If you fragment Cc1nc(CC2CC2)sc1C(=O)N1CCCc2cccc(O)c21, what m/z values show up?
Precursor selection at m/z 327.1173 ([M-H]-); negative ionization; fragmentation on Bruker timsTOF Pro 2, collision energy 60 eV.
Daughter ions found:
#Mass;abundance;assignment
70.995;1000;
148.078;702;C9H10NO-
120.044;310;C7H6NO-
CCS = 265.7
